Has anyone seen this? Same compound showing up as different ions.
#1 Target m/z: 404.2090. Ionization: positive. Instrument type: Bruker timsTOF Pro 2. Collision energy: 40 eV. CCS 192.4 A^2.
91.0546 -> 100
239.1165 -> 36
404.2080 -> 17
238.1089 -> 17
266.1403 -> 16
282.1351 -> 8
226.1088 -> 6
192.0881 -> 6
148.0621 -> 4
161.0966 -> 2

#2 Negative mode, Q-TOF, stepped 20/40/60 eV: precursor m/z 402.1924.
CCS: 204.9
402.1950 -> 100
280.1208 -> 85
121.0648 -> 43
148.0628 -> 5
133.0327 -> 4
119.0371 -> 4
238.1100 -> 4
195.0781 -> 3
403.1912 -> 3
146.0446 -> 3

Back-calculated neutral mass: 403.2017 from 404.2090 as [M+H]+, 403.1997 from 402.1924 as [M-H]-.
- Candidate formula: C23H25N5O2
- Fragment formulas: from the [M-H]- precursor, 280.1208 C15H14N5O-, 238.1100 C13H12N5-, 148.0628 C6H6N5-, 121.0648 C8H9O-, 119.0371 C5H3N4-
- Elucidated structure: Cc1ccc(C)c(OCC(O)Cn2cnc3c(NCc4ccccc4)ncnc32)c1
